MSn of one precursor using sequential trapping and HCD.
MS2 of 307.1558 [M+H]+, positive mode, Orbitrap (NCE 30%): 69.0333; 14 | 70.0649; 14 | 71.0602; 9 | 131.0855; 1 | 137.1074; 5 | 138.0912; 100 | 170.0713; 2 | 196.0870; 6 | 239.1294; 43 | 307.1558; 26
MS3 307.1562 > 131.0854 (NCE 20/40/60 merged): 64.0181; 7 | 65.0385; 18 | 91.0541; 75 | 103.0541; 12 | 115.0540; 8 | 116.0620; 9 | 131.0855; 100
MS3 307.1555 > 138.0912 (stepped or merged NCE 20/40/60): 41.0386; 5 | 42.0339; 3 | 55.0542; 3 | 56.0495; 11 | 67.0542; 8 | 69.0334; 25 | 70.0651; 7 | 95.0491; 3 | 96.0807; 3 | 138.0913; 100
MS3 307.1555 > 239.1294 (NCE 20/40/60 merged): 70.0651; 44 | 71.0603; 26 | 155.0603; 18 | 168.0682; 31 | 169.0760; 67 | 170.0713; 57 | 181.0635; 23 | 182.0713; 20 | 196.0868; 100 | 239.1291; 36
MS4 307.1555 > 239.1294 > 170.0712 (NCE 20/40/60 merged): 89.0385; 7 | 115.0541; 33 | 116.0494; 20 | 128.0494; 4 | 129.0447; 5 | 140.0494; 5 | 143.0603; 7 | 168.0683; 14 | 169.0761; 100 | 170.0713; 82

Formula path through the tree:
C18H19N4O+ -(C10H7N3)-> C8H12NO+
C18H19N4O+ -(C4H4O)-> C14H15N4+ -(C4H7N)-> C10H8N3+
From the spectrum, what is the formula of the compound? C18H18N4O
Inferred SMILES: c1nc2ccccc2c(N2CCN(C(=O)C3CC3)CC2)c1C#N
